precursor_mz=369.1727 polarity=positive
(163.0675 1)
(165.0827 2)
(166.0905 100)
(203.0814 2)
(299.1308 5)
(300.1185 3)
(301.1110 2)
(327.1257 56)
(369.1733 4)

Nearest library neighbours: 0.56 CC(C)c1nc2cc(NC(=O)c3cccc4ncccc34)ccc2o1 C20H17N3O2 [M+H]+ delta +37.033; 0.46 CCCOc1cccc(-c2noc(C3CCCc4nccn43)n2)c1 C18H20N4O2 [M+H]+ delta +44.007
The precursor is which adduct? [M+H]+
Which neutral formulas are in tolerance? C13H26F5N2O2P (+0.6 ppm), C20H21FN4O2 (+1.5 ppm), C22H24O5 (+8.3 ppm); 72 CHNOPSFCl formulas within 10 ppm
Which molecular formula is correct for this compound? C20H21FN4O2
Best-matching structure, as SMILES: Cc1cc(C(=O)N2CCN(C)c3cc(F)ccc32)c2c(C(C)C)noc2n1
Which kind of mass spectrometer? Bruker timsTOF Pro 2
CE: 20 eV
CCS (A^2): 184.1
